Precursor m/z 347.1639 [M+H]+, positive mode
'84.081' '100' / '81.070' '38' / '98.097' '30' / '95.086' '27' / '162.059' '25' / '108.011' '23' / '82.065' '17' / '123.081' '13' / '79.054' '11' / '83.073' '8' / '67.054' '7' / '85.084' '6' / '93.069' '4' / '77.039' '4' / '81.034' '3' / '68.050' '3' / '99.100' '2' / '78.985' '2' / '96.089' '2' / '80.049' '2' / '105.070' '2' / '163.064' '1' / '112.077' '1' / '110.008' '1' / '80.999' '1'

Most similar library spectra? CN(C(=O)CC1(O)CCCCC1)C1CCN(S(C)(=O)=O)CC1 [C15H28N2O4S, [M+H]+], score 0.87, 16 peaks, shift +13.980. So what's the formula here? C15H26N2O5S. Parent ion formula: C15H27N2O5S+. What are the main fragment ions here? 162.059 C6H12NO2S+, 98.097 C6H12N+, 95.086 C7H11+, 84.081 C5H10N+, 81.070 C6H9+. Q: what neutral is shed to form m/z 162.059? C9H15NO3. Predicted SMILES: CS(=O)(=O)N1CCC(C(=O)NC2(CC(=O)O)CCCCC2)CC1. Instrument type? Bruker timsTOF Pro 2. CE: 60 eV. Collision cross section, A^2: 170.5.
